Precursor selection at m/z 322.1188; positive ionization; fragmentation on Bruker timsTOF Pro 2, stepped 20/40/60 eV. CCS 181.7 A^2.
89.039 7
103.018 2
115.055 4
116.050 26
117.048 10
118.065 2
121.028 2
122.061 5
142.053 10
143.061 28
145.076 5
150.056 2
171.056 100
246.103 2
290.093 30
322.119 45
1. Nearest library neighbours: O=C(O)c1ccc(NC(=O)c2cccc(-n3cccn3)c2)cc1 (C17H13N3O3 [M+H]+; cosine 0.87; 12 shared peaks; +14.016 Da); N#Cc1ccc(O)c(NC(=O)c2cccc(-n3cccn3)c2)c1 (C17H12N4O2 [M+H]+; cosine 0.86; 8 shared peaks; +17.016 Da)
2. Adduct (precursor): [M+H]+
3. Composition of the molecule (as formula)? C18H15N3O3
4. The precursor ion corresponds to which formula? C18H16N3O3+
5. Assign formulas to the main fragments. 290.093 C17H12N3O2+; 171.056 C10H7N2O+; 143.061 C9H7N2+; 142.053 C9H6N2+; 89.039 C7H5+
6. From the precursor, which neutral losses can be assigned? CH4O (methanol) to 290.093
7. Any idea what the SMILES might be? COC(=O)c1ccc(NC(=O)c2ccc(-n3cccn3)cc2)cc1
